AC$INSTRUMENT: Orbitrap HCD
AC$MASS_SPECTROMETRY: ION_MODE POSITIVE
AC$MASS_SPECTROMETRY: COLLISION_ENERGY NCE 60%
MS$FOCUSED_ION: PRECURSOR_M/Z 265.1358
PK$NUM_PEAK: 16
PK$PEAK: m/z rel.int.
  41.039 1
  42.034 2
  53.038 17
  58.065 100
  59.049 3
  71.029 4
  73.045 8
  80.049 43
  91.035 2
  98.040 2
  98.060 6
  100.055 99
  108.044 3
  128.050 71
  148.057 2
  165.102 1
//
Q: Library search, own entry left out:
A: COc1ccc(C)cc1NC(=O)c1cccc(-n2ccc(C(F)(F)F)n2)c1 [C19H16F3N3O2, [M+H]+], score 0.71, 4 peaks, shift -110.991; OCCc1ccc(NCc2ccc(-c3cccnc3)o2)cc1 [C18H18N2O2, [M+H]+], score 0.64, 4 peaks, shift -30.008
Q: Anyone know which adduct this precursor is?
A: [M+H]+
Q: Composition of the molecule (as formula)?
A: C11H18F2N2O3
Q: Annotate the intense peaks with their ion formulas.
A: 128.050 C6H7FNO+, 100.055 C5H7FN+, 98.060 C5H8NO+, 80.049 C5H6N+, 73.045 C4H6F+, 71.029 C4H4F+, 58.065 C3H8N+, 53.038 C4H5+
Q: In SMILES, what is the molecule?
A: CCC(NC(=O)C1CCNCC1(F)F)C(=O)OC
